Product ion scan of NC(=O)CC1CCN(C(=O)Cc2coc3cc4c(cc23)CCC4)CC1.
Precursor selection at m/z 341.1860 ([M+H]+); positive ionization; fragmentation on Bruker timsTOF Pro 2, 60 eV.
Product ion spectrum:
79.054 / 9 <C6H7+>
80.050 / 4 <C5H6N+>
81.070 / 14 <C6H9+>
82.065 / 69 <C5H8N+>
83.049 / 10 <C5H7O+>
83.087 / 3 <C6H11+>
84.081 / 8 <C5H10N+>
91.055 / 2 <C7H7+>
109.065 / 5 <C7H9O+>
115.055 / 28 <C9H7+>
126.092 / 17 <C7H12NO+>
127.055 / 5 <C10H7+>
128.063 / 32 <C10H8+>
141.070 / 5 <C11H9+>
142.076 / 3
143.086 / 17 <C11H11+>
171.081 / 100 <C12H11O+>
